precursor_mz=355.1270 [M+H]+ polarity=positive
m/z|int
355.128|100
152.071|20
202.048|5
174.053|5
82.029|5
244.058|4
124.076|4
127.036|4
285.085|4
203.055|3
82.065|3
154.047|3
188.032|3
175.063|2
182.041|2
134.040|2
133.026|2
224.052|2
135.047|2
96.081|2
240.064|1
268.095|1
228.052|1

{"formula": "C17H17F3N2O3", "smiles": "Cc1noc(C(C)C)c1C(=O)N1CCOc2c1cccc2C(F)(F)F", "name": "4-[3-methyl-5-(propan-2-yl)-1,2-oxazole-4-carbonyl]-8-(trifluoromethyl)-3,4-dihydro-2H-1,4-benzoxazine", "instrument": "Bruker timsTOF Pro 2", "collision_energy": "20/40/60 eV combined", "ccs": "175.6"}
